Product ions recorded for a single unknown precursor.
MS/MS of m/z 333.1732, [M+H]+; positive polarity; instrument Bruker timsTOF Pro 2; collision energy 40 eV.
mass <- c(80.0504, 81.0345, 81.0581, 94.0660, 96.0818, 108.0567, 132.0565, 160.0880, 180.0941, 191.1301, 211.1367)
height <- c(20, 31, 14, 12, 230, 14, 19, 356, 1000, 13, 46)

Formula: C17H21FN4O2
Groups: amide, aniline nitrogen, pyrrolidine, furan
Smiles: CN(CC1CC(F)CN1c1cccnn1)C(=O)CCc1ccco1
